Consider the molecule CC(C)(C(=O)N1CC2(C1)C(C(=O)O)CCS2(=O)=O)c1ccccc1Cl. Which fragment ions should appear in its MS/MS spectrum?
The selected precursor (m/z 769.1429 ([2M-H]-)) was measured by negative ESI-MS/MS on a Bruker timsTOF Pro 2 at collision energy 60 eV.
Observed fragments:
**Tall (30-100%)** 384.068 / 318.091 / 320.106 / 153.047
**Medium (5-30%)** 340.078 / 282.113 / 122.061 / 117.070
**Short (0-5%)** 63.963 / 160.077 / 292.075 / 64.971 / 151.008
Ion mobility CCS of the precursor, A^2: 254.1
